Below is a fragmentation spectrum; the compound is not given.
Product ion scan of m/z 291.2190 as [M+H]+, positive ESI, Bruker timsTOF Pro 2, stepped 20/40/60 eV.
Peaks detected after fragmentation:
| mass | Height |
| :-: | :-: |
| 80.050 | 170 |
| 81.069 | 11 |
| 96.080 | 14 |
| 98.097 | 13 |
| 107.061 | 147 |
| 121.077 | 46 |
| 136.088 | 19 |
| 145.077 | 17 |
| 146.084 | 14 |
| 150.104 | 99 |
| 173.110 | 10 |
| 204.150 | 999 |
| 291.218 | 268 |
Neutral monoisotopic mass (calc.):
290.2107
Precursor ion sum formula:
C16H27N4O+
Note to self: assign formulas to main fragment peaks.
204.150 C12H18N3+, 150.104 C8H12N3+, 121.077 C7H9N2+, 107.061 C6H7N2+, 80.050 C5H6N+
State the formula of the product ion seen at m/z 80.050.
C5H6N+
Which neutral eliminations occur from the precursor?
C4H9NO (morpholine) to 204.150
What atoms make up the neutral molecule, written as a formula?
C16H26N4O
Unsaturation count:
6
Which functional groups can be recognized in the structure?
tertiary amine, aniline nitrogen, pyridine, piperidine, morpholine
Output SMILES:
Nc1cc(CN2CCCCC2CN2CCOCC2)ccn1
